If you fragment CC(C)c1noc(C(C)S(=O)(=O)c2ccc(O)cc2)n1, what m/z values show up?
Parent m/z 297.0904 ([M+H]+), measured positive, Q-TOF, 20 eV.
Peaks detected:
x:121.029, i:22 | x:121.065, i:74 | x:140.095, i:69, label:C7H12N2O+ | x:141.001, i:30, label:C6H5O2S+ | x:156.996, i:100, label:C6H5O3S+ | x:157.097, i:16 | x:213.022, i:49 | x:297.090, i:65, label:C13H17N2O4S+
